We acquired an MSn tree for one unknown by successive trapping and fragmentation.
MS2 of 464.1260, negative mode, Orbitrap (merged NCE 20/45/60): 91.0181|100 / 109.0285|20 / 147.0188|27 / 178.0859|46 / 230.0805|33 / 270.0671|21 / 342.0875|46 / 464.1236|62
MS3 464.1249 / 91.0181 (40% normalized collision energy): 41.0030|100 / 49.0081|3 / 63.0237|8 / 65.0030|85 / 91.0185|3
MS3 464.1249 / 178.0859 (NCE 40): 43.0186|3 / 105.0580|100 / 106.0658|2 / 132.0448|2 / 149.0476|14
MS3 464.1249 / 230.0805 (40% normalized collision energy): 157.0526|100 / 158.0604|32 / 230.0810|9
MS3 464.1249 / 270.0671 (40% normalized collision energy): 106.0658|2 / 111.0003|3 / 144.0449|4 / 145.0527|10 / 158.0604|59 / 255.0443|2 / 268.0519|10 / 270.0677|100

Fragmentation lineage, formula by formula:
C26H23ClNO5-, minus C20H20ClNO4 gives C6H3O-
C26H23ClNO5-, minus C16H11ClO3 gives C10H12NO2-
Question: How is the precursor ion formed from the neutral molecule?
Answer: [M-H]-
Question: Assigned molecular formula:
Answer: C26H24ClNO5
Question: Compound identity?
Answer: ethyl 4-(1,3-benzodioxol-5-yl)-7-(4-chlorophenyl)-2-methyl-5-oxo-1,4,5,6,7,8-hexahydro-3-quinolinecarboxylate
Question: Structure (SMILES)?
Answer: CCOC(=O)C1=C(C)NC2=C(C(=O)CC(c3ccc(Cl)cc3)C2)C1c1ccc2c(c1)OCO2
